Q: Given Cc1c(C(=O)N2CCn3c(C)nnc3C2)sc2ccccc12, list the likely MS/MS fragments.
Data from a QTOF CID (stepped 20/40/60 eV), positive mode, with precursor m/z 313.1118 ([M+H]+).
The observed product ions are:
MINOR: m/z 68.979, 110.071 [C5H8N3+], 115.055, 165.078 [C7H9N4O+]
MODERATE: m/z 103.054, 137.082 [C6H9N4+], 177.019
MAJOR: m/z 147.027 [C9H7S+], 175.022 [C10H7OS+], 313.112 [C16H17N4OS+]
